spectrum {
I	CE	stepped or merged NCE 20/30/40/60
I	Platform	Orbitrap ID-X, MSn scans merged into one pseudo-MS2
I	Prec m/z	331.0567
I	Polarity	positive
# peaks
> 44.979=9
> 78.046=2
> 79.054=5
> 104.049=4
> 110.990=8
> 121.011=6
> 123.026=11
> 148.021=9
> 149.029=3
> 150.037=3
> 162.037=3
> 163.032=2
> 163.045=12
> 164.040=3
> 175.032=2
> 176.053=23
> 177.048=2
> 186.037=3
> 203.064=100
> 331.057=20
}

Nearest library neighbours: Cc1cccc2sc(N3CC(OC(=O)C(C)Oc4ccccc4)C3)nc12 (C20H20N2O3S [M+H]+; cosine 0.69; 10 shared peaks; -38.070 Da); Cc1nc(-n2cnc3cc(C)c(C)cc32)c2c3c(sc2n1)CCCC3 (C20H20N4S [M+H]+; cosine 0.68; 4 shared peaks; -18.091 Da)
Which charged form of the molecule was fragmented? [M+H]+
Monoisotopic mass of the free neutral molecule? 330.0497
Formula: C16H14N2O2S2
Formula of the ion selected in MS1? C16H15N2O2S2+
Annotate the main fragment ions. 203.064 C11H11N2S+; 176.053 C10H10NS+; 123.026 C7H7S+
Which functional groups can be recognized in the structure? ester; benzene ring; thiophene; thiazole
Structure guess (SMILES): Cc1cccc2sc(N3CC(OC(=O)c4ccsc4)C3)nc12
